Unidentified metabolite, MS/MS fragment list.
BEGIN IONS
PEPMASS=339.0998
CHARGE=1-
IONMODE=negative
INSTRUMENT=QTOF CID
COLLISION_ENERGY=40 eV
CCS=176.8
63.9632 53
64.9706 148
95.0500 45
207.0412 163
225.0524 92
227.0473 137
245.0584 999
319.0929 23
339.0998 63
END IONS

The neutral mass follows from [M-H]- as 339.0998 + 1.0073 = 340.1071 Da.
A 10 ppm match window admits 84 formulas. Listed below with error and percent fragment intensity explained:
C13H19F3N2O3S +0.7 ppm, 100%
C14H23F2O3PS -0.8 ppm, 100%
C15H23ClF2O2S -1.3 ppm, 100%
C17H22FO2PS +2.5 ppm, 100%
C7H20F3N6O2PS +3.7 ppm, 100%
Fragments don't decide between C13H19F3N2O3S and C14H23F2O3PS here. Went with C13H19F3N2O3S (+0.7 ppm, RDBE 4).
Fragment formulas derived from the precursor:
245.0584 C7H12F3N2O2S-, loss of C6H6O
227.0473 C7H10F3N2OS-, loss of C6H8O2
207.0412 C7H9F2N2OS-, loss of C6H9FO2
95.0500 C6H7O-, loss of C7H11F3N2O2S
64.9706 HO2S-, loss of C13H17F3N2O
63.9632 O2S-, loss of C13H18F3N2O
It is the C13H19F3N2O3S compound drawn as Cc1cc(S(=O)(=O)NC2CCN(CC(F)(F)F)CC2)c(C)o1.
